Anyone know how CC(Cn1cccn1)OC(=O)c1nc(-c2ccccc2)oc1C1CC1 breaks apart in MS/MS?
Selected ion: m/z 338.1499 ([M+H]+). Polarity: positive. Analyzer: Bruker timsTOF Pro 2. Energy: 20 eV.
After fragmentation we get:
[
	m/z=81.0447 | I=4
	m/z=109.0763 | I=69
	m/z=184.0758 | I=12
	m/z=212.0712 | I=100
	m/z=230.0814 | I=5
	m/z=270.1130 | I=9
	m/z=338.1503 | I=33
]
CCS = 180.6
